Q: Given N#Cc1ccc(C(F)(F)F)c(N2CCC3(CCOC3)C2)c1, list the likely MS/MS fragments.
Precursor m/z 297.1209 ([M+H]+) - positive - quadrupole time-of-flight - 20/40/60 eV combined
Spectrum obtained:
81.0702 (23, C6H9+), 102.0342 (25, C7H4N+), 111.0809 (32, C7H11O+), 125.0202 (167, C7H3F2+), 132.0252 (87), 152.0311 (775, C8H4F2N+), 159.0357 (272, C9H4FN2+), 179.0423 (999), 199.0484 (531, C9H6F3N2+), 297.1220 (896, C15H16F3N2O+)
